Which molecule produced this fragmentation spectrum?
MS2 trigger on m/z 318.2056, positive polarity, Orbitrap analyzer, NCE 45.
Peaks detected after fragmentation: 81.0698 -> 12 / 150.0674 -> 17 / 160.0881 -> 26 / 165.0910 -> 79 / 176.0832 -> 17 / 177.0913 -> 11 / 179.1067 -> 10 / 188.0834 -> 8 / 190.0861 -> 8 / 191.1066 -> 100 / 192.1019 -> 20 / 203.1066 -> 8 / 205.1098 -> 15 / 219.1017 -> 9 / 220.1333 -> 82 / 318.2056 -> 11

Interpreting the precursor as [M+H]+ gives M = 318.2056 - 1.0073, i.e. 317.1983 Da.
With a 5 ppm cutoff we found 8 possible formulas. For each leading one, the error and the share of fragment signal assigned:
C14H28ClN5O +0.3 ppm, 88%
C13H28N5O2P +0.8 ppm, 43%
C19H27NO3 -2.4 ppm, 100%
C12H24FN7O2 +2.4 ppm, 65%
C19H27NO3 is favoured by the fragmentation data (-2.4 ppm; RDBE 7).
So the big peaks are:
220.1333 C13H18NO2+, loss of C6H10O
192.1019 C11H14NO2+, loss of C8H14O
191.1066 C12H15O2+, loss of C7H13NO
165.0910 C10H13O2+, loss of C9H15NO
160.0881 C11H12O+, loss of C8H16NO2
For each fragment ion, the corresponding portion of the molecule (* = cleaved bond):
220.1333 *CC1c2cc(OC)c(OC)cc2CCN1C*
192.1019 *C1c2cc(OC)c(OC)cc2CCN1*
165.0910 *CCc1cc(OC)c(OC)cc1*
Assigned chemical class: Organoheterocyclic compounds / Tetrahydroisoquinolines
All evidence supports C19H27NO3 with the connectivity COc1cc2c(cc1OC)C1CC(=O)C(CC(C)C)CN1CC2.
